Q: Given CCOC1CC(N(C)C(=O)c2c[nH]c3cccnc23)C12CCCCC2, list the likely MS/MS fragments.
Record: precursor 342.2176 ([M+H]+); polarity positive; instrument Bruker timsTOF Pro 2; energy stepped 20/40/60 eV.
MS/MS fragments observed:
Major (>30%):
342.218, 145.040
Moderate (5-30%):
198.186, 176.082, 167.144, 152.144, 121.102, 117.045, 93.070, 79.055
Collision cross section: 187.4
